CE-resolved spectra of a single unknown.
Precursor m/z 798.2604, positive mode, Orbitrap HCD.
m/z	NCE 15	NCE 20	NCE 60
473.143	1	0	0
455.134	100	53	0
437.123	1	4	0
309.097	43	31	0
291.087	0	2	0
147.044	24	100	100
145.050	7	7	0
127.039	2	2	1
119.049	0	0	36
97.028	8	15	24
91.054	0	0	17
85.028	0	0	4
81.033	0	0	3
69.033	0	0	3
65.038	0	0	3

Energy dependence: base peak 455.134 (C24H23O9+) at low CE -> 147.044 (C9H7O2+) at high CE.
Adduct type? [M+NH4]+. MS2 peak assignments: 455.134 C24H23O9+; 309.097 C15H17O7+; 147.044 C9H7O2+; 119.049 C8H7O+; 97.028 C5H5O2+; 91.054 C7H7+. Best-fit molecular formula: C39H40O17. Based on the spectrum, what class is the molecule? Phenylpropanoids and polyketides > Cinnamic acids and derivatives > Hydroxycinnamic acids and derivatives. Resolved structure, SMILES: O=C(C=Cc1ccc(O)cc1)OCC1OC(OC2(CO)OC(CO)C(OC(=O)C=Cc3ccc(O)cc3)C2O)C(OC(=O)C=Cc2ccc(O)cc2)C(O)C1O. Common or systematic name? Myricadenin A.
